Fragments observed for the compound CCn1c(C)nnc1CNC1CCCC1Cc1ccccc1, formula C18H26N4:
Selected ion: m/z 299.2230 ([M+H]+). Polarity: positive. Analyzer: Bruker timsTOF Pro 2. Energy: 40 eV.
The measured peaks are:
{"peaks": [[84.056, 29, "C3H6N3+"], [91.055, 23, "C7H7+"], [112.088, 100, "C5H10N3+"], [115.055, 4, "C9H7+"], [117.071, 2, "C9H9+"], [124.088, 4, "C6H10N3+"], [129.070, 6, "C10H9+"], [131.086, 6, "C10H11+"], [188.145, 16, "C13H18N+"]]}
Collision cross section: 172.1
